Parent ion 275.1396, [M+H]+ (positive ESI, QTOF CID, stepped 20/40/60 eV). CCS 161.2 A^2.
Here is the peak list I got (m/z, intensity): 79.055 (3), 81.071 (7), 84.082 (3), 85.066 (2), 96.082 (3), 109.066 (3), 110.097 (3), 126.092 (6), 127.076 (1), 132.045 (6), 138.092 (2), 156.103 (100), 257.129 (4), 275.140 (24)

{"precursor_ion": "C15H19N2O3+", "formula": "C15H18N2O3", "smiles": "O=C(O)CCC1CCCN1Cc1nc2ccccc2o1", "name": "3-[(2R)-1-[(1,3-benzoxazol-2-yl)methyl]pyrrolidin-2-yl]propanoic acid"}
